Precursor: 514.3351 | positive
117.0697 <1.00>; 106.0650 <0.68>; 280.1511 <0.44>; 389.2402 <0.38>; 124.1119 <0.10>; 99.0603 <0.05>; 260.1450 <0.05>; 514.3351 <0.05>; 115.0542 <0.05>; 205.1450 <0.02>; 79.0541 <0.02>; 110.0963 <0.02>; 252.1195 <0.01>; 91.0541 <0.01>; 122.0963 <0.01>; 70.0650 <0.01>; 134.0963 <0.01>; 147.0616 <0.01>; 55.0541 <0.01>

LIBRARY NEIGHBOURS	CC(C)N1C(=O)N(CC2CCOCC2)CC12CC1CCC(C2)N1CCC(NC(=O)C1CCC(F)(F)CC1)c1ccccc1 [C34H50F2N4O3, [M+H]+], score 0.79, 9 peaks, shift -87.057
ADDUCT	[M+H]+
FORMULA	C29H41F2N5O
FRAGMENTS	280.1511 C16H20F2NO+, 117.0697 C9H9+, 106.0650 C7H8N+
RDBE	11
GROUPS	amide, tertiary amine, benzene ring, piperidine, pyrrolidine
NAME	Maraviroc
SMILES	Cc1nnc(C(C)C)n1C1CC2CCC(C1)N2CCC(NC(=O)C1CCC(F)(F)CC1)c1ccccc1
INSTRUMENT	Orbitrap ID-X
COLLISION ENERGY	NCE 20/30/60 merged
